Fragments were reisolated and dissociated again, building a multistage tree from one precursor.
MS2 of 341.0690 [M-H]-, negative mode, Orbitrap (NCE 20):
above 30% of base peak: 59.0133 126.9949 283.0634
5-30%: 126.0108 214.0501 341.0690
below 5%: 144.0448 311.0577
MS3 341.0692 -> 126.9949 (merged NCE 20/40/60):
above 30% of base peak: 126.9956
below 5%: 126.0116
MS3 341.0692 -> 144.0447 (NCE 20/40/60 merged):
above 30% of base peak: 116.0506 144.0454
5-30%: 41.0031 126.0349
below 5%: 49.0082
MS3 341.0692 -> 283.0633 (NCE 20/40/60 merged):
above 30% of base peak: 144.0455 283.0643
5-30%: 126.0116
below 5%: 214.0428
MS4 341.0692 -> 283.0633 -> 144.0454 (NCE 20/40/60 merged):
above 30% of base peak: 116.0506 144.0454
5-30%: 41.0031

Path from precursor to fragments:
C18H14ClN2O3- -(C12H10N2O2)-> C6H4ClO-
C18H14ClN2O3- -(C9H8ClNO2)-> C9H6NO-
C18H14ClN2O3- -(C2H2O2)-> C16H12ClN2O- -(C7H6ClN)-> C9H6NO-
Q: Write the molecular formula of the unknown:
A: C18H15ClN2O3
Q: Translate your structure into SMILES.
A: O=C(COc1ccc(Cl)cc1)NCc1cncc(-c2ccco2)c1
